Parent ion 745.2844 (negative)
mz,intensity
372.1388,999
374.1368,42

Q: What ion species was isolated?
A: [2M-H]-
Q: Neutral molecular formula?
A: C19H23N3O3S
Q: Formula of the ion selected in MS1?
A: C38H45N6O6S2-
Q: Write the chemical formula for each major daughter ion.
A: 372.1388 C19H22N3O3S-
Q: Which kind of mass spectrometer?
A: Bruker timsTOF Pro 2
Q: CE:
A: 20 eV
Q: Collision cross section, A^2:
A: 270.2
